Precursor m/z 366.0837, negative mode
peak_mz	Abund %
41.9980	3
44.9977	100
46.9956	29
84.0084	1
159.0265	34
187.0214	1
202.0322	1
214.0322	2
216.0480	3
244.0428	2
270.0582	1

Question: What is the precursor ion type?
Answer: [M+HCOO]-
Question: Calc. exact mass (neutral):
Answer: 321.0857
Question: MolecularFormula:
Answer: C16H19NO2S2
Question: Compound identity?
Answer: N-[2-hydroxy-4-(methylsulfanyl)butyl]-4-(thiophen-3-yl)benzamide
Question: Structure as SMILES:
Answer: CSCCC(O)CNC(=O)c1ccc(-c2ccsc2)cc1
Question: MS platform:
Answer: Orbitrap ID-X
Question: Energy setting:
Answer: NCE 60
